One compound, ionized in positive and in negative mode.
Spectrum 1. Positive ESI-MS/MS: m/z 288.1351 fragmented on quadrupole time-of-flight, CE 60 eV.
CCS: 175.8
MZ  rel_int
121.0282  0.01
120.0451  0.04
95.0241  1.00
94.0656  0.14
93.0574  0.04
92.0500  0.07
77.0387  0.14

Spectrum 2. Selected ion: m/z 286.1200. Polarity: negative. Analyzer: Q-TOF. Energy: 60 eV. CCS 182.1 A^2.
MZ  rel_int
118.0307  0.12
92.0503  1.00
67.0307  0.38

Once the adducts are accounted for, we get 287.1278 from 288.1351 as [M+H]+, 287.1273 from 286.1200 as [M-H]-.
Provide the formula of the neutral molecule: C15H17N3O3
Assign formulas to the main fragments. from the [M+H]+ precursor, 120.0451 C7H6NO+; 95.0241 C4H3N2O+; 94.0656 C6H8N+; 92.0500 C6H6N+; 77.0387 C6H5+
SMILES: CC(C)(C)n1cc(C(=O)Nc2ccc(C(=O)O)cc2)cn1
Compound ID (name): 4-(1-tert-butyl-1H-pyrazole-4-amido)benzoic acid
